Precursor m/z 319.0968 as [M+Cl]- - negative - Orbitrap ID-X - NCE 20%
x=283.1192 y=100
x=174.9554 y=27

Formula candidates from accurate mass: C15H16N4O2 (+0.3 ppm), C12H25FO2S2 (-2.1 ppm), C8H16N10S (-2.2 ppm), C12H20ClF3N2 (+2.4 ppm), C10H17ClN8 (+3.3 ppm); 13 CHNOPSFCl formulas within 5 ppm. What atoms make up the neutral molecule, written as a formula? C15H16N4O2. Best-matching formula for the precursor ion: C15H16ClN4O2-. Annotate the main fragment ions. 283.1192 C15H15N4O2-. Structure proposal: CC(CNC(=O)c1cccnc1)NC(=O)c1cccnc1. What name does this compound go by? Nicaraven.
